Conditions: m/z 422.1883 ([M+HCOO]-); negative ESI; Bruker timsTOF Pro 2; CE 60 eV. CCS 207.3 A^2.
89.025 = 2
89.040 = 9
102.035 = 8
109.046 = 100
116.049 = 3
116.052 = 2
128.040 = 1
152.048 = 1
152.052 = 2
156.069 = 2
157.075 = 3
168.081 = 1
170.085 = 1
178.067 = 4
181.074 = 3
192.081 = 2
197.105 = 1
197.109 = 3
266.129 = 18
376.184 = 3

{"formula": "C23H24FN3O", "groups": "amide, tertiary amine, nitrile, benzene ring, piperidine, pyrrolidine, aryl fluoride", "smiles": "Cc1cc(F)ccc1C(=O)NC1CC2CCC(C1)N2Cc1ccc(C#N)cc1"}
